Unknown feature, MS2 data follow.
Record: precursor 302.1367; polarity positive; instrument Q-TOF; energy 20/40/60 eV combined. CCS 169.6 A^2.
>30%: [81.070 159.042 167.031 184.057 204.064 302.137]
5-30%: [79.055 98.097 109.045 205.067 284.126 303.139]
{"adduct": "[M+H]+", "formula": "C15H18F3NO2", "smiles": "c1ccc(CC(=O)NC2CCC(O)CC2)cc1C(F)(F)F", "name": "N-(4-hydroxycyclohexyl)-2-[3-(trifluoromethyl)phenyl]acetamide"}
